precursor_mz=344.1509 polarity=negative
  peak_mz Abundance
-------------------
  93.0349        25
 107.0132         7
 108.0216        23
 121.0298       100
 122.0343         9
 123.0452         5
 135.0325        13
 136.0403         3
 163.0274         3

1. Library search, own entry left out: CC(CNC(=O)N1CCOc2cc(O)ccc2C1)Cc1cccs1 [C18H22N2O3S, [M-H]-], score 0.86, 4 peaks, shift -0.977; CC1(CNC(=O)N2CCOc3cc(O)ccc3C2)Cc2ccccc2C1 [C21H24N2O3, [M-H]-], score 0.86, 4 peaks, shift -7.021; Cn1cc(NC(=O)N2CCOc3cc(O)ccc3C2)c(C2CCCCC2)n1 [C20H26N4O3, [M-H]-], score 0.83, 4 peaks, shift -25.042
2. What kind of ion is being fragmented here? [M-H]-
3. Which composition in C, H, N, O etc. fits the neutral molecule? C19H23NO5
4. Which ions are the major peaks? 123.0452 C7H7O2-; 121.0298 C7H5O2-; 93.0349 C6H5O-
5. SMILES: COc1cc(CNC(=O)C(C)(O)CO)ccc1OCc1ccccc1
6. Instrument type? Bruker timsTOF Pro 2
7. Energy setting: 60 eV
8. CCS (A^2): 191.5
